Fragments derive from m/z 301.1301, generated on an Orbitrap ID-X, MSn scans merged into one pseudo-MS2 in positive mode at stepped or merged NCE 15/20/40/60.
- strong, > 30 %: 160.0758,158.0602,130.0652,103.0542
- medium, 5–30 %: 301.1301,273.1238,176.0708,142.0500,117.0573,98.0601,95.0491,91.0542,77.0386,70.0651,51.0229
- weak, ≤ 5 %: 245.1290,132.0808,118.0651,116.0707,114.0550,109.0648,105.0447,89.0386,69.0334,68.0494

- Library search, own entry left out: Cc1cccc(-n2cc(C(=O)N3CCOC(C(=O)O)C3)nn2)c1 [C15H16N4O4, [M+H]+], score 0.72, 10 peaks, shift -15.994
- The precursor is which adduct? [M+H]+
- Formula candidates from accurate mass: C8H22ClN6O2P (-0.7 ppm), C14H24Cl2F2 (+1.7 ppm), C15H16N4O3 (+1.9 ppm), C14H21ClN2O3 (-4.2 ppm); 18 CHNOPSFCl formulas within 5 ppm
- What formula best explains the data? C15H16N4O3
- Give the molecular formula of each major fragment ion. 91.0542 C7H7+, 77.0386 C6H5+, 70.0651 C4H8N+
- SMILES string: n1nn(-c2cccc(C)c2)cc1C(=O)N1CCC(C(=O)O)C1
